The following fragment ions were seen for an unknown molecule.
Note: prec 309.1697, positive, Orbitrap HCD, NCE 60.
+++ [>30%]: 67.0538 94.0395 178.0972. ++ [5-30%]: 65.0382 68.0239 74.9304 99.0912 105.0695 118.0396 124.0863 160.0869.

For [M+H]+ the neutral molecule weighs 309.1697 - 1.0073 = 308.1624.
At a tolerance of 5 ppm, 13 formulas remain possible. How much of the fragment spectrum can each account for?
C11H17FN10 +0.8 ppm, 61%
C8H18F2N10O -2.9 ppm, 88%
C18H20N4O -4.2 ppm, 92%
Given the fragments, C18H20N4O is the most plausible formula (-4.2 ppm; RDBE 11).
Interpreting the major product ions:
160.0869 C9H10N3+, loss of C9H11NO
118.0396 C6H4N3+, loss of C12H17NO
105.0695 C8H9+, loss of C10H12N4O
Substructures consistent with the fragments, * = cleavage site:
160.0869 *c1cc(C(C)C)n2nccc2n1
118.0396 *c1cc(*)n2nccc2n1
105.0695 *c1cc(C)cc(C)c1
Final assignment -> N-(3,5-DIMETHYLPHENYL)-7-(PROPAN-2-YL)PYRAZOLO[1,5-A]PYRIMIDINE-5-CARBOXAMIDE, C18H20N4O, Cc1cc(C)cc(NC(=O)c2cc(C(C)C)n3nccc3n2)c1
